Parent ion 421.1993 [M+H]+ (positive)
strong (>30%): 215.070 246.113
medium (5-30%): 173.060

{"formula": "C22H24N6O3", "groups": "amide; lactam; methoxy; benzene ring", "smiles": "COc1ccc(C2C(C(=O)NCc3nnnn3-c3ccccc3)CCC(=O)N2C)cc1", "instrument": "Orbitrap ID-X", "collision_energy": "NCE 20"}
